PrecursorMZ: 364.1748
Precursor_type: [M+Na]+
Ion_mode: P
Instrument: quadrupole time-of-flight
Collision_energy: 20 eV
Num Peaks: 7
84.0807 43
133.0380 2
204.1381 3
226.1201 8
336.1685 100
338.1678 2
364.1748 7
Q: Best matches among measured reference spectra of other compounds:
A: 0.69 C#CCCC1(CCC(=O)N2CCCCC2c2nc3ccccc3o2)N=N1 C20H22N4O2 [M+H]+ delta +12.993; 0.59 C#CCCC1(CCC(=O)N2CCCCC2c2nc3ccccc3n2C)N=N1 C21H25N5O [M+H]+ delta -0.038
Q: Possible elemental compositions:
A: C18H23N5O2 (+1.2 ppm), C14H28FNO7 (+1.8 ppm), C18H31NOS2 (+2.6 ppm), C17H28ClN3O2 (-4.2 ppm), C12H28ClN5O4 (+7.6 ppm); 32 CHNOPSFCl formulas within 10 ppm
Q: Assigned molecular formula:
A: C18H23N5O2
Q: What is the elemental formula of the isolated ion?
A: C18H23N5NaO2+
Q: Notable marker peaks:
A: 84.0807 = tetrahydropyridinium (piperidine type)
Q: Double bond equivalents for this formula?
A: 10
Q: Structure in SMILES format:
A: n1oc(C2CC2)nc1C1CCCCN1C(=O)CCC1(CCC#C)N=N1
